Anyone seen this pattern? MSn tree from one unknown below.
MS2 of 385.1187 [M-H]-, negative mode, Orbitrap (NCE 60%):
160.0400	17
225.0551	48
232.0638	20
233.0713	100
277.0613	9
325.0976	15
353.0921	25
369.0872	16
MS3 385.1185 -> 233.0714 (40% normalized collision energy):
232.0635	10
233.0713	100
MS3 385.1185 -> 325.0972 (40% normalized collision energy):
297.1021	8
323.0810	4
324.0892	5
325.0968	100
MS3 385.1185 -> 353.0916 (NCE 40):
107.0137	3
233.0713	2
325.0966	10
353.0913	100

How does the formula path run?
C23H17N2O4- -(C8H8O3)-> C15H9N2O-
C23H17N2O4- -(C2H4O2)-> C21H13N2O2-
C23H17N2O4- -(CH4O)-> C22H13N2O3-
1. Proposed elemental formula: C23H18N2O4
2. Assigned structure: COc1ccccc1-n1c(C=Cc2ccc(O)c(O)c2)nc2ccccc2c1=O
